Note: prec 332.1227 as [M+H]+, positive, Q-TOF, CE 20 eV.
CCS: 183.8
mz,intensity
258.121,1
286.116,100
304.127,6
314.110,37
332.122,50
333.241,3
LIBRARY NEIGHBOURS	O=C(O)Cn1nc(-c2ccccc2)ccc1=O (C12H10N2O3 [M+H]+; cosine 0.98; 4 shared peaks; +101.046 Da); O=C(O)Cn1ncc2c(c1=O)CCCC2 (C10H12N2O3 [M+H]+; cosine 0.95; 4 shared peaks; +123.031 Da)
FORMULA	C14H16F3N3O3
FRAGMENTS	314.110 C14H15F3N3O2+; 304.127 C13H17F3N3O2+; 286.116 C13H15F3N3O+
SMILES	O=C(O)c1cnc(C(=O)NC(C2CCCCC2)C(F)(F)F)cn1
